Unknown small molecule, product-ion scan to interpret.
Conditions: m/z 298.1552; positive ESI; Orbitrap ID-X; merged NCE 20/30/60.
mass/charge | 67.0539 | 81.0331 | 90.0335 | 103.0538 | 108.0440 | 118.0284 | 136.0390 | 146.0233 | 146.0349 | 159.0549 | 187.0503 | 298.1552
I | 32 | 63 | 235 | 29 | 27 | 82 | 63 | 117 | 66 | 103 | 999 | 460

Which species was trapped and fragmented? [M+H]+
What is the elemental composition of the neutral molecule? C17H19N3O2
Functional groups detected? amide; benzene ring; pyrrolidine
Structure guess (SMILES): Cc1nnc(-c2ccc(C(=O)N3CCC(C4CC4)C3)cc2)o1
